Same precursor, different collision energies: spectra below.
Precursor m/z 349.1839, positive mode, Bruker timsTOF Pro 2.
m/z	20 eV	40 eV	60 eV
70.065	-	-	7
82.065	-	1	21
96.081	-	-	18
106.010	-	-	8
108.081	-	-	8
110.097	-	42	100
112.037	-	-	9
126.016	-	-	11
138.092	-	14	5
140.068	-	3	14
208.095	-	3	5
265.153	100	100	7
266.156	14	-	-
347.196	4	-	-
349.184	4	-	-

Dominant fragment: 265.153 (C12H20F3N2O+) at low energy, 110.097 (C7H12N+) at high energy.
adduct	[M+H]+
formula	C15H23F3N4O2
smiles	c1(C)nnc(C(C)N2CCCC(C(=O)N(CC)CC(F)(F)F)C2)o1
